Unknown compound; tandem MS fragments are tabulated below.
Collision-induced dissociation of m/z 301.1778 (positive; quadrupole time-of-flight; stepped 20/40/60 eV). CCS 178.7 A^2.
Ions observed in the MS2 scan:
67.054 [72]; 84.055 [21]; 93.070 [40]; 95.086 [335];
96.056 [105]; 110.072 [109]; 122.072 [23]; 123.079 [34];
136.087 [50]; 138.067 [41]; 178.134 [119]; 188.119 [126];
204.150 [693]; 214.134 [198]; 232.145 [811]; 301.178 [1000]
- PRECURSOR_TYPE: [M+H]+
- Formula: C15H20N6O
- Structure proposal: CC(C(=O)Nc1cc(C2CC3CCC2C3)[nH]n1)n1cncn1
